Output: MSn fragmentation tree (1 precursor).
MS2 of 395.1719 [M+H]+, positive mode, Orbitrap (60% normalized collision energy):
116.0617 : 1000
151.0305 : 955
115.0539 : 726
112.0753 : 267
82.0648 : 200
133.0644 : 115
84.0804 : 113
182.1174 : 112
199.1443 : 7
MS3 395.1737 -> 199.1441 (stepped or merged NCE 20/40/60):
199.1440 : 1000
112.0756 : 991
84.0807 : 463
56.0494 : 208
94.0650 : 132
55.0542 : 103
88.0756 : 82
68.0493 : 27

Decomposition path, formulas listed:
C20H28ClN2O4+ -(C10H9ClO2)-> C10H19N2O2+
1. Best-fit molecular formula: C20H27ClN2O4
2. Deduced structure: CCC(O)(C(=O)N1CCC(C(=O)N2CCOCC2)CC1)c1cccc(Cl)c1
